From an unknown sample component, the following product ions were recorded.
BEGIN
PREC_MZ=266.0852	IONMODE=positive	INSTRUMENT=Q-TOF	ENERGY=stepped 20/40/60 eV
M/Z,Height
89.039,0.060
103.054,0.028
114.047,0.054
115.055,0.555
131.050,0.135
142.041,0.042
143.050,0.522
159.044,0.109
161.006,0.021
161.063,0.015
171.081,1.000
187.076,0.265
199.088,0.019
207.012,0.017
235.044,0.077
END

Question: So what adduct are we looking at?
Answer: [M+H]+
Question: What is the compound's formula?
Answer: C13H15NO3S
Question: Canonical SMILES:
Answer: CCOc1ccc2cc(S(=O)(=O)NC)ccc2c1
Question: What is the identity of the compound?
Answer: 6-ethoxy-N-methylnaphthalene-2-sulfonamide
